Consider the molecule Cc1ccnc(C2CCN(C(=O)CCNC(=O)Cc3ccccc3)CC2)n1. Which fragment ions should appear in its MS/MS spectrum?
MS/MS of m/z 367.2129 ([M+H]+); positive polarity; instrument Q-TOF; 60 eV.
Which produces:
 m/z (Th)    I(rel) assignment
 204.1135         8 C11H14N3O+
 178.1345        33 C10H16N3+
 176.1190        27 C10H14N3+
 161.1081       100 C10H13N2+
 146.0847        23  C9H10N2+
 145.0764         9   C9H9N2+
 135.0922        11  C8H11N2+
 133.0765        17   C8H9N2+
 132.0687        15   C8H8N2+
  91.0545        48     C7H7+
